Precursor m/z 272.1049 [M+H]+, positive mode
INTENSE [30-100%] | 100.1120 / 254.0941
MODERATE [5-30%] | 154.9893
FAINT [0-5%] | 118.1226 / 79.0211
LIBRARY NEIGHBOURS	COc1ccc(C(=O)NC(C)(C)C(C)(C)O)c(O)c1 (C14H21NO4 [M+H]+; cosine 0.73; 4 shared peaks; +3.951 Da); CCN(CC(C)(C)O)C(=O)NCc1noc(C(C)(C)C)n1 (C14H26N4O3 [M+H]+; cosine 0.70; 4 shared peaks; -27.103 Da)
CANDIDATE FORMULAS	C13H18ClNO3 (+0.4 ppm), C6H18ClN7OS (-2.2 ppm), C9H16F3N3OS (+3.7 ppm), C7H19ClN5O2P (+4.2 ppm); 14 CHNOPSFCl formulas within 5 ppm
FORMULA	C13H18ClNO3
FRAGMENTS	254.0941 C13H17ClNO2+; 154.9893 C7H4ClO2+; 118.1226 C6H16NO+; 100.1120 C6H14N+
SMILES	CCN(CC(C)(C)O)C(=O)c1cc(Cl)ccc1O
INSTRUMENT	Orbitrap ID-X
COLLISION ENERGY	NCE 20
